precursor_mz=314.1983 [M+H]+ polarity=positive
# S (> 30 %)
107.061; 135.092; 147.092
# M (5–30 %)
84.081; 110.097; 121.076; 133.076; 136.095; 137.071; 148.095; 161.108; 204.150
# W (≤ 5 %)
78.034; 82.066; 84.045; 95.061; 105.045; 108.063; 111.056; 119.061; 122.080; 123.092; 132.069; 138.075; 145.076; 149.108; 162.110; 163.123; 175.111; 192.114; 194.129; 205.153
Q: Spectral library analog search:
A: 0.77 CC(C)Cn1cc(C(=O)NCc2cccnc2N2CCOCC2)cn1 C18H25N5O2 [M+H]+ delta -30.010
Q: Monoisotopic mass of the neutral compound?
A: 313.1903
Q: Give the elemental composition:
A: C17H23N5O
Q: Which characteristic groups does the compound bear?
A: tertiary amine; pyridine; pyrimidine
Q: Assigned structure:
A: Cc1cc(O)nc(C(C)N2CCCN(c3ccccn3)CC2)n1
Q: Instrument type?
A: Bruker timsTOF Pro 2
Q: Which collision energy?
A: 40 eV
Q: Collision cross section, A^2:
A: 169.8
